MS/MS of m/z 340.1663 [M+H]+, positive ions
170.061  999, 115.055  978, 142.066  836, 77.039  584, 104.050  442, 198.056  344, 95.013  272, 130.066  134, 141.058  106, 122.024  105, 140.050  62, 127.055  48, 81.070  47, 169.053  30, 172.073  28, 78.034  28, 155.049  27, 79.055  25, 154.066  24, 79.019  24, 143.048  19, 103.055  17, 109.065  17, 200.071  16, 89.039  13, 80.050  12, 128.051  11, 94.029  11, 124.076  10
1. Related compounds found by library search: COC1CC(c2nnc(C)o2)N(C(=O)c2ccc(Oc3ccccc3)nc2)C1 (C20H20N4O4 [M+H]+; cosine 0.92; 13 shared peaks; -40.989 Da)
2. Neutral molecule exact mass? 339.1583
3. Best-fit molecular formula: C19H21N3O3
4. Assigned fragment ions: 198.056 C12H8NO2+, 170.061 C11H8NO+, 142.066 C10H8N+, 104.050 C7H6N+, 77.039 C6H5+
5. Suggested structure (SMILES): c1ccccc1Oc1ccc(C(=O)N2CC(C(N)=O)CCC2C)cn1
6. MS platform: Bruker timsTOF Pro 2
7. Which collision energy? 60 eV
8. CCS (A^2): 184.2
